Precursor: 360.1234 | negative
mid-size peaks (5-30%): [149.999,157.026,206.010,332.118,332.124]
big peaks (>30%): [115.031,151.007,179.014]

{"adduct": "[M-H]-", "formula": "C17H20ClN5O2", "groups": "amide; benzene ring; aryl chloride", "smiles": "O=C(NCC1CCC2(CCCC2)O1)c1ccc(-n2cnnn2)cc1Cl", "name": "2-chloro-N-({1-oxaspiro[4.4]nonan-2-yl}methyl)-4-(1H-1,2,3,4-tetrazol-1-yl)benzamide", "instrument": "Bruker timsTOF Pro 2", "collision_energy": "40 eV", "ccs": "192.8"}
